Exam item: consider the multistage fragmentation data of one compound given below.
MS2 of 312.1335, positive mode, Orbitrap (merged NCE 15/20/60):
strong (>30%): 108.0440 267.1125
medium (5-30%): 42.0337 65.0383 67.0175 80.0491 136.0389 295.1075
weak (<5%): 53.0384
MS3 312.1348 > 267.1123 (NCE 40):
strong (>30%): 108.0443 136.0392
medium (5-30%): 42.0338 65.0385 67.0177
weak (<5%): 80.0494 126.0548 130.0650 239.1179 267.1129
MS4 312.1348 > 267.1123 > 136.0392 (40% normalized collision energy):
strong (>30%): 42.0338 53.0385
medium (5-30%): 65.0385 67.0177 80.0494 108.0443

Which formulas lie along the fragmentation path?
C17H18N3O3+ -(CH3NO)-> C16H15N2O2+ -(C9H9N)-> C7H6NO2+
1. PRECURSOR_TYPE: [M+H]+
2. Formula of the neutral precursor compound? C17H17N3O3
3. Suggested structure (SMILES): Cc1cc(C(=O)N2Cc3ccccc3CC2C(N)=O)cc(=O)[nH]1
